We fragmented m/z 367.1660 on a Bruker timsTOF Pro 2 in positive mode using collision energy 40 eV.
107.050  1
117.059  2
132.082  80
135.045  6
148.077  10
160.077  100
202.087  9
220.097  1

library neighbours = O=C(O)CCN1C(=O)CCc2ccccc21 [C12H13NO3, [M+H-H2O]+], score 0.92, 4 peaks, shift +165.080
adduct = [M+H]+
formula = C21H22N2O4
smiles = CN(Cc1ccc(C(=O)O)cc1)C(=O)CCN1C(=O)CCc2ccccc21
